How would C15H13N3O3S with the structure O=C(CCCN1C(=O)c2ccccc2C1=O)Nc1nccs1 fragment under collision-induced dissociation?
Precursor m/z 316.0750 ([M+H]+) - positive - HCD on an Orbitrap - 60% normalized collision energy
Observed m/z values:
58.9949 3
69.0333 3 C4H5O+
101.0166 100 C3H5N2S+
130.0286 13 C8H4NO+
133.0283 2 C8H5O2+
148.0391 8 C8H6NO2+
160.0392 95 C9H6NO2+
172.0757 3 C11H10NO+
188.0706 14 C11H10NO2+
251.0453 2
